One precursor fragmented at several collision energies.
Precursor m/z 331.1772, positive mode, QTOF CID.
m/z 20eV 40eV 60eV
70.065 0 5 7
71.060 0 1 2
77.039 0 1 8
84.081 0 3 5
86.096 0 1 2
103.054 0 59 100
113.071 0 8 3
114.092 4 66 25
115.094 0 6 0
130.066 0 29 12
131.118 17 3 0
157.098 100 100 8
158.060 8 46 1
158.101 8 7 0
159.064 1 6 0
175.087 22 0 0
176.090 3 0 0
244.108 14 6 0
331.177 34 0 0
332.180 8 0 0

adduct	[M+H]+
fragments	244.108 C13H14N3O2+; 175.087 C10H11N2O+; 158.060 C10H8NO+; 157.098 C7H13N2O2+; 131.118 C6H15N2O+; 130.066 C9H8N+; 114.092 C6H12NO+
formula	C17H22N4O3
smiles	O=C(NCCN1CCOCC1)NCc1coc(-c2ccccc2)n1
